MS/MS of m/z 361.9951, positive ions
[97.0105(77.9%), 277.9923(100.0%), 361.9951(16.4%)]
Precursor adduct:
[M+H]+
Give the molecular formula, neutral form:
C15H12BrN3OS
Which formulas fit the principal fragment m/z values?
277.9923 C11H9BrN3O+, 97.0105 C5H5S+
Propose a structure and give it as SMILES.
O=c1c(NCc2cccs2)nccn1-c1ccc(Br)cc1
MS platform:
Orbitrap ID-X
CE:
NCE 20%
